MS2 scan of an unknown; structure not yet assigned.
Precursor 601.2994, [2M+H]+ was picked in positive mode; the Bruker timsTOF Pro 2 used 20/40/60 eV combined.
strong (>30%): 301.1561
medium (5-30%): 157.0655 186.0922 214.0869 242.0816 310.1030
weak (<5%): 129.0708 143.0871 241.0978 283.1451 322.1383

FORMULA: C17H20N2O3
SMILES: CCCNC(=O)CN1C(=O)CC2(CCc3ccccc32)C1=O
NAME: 2-{2',5'-dioxo-2,3-dihydrospiro[indene-1,3'-pyrrolidin]-1'-yl}-N-propylacetamide
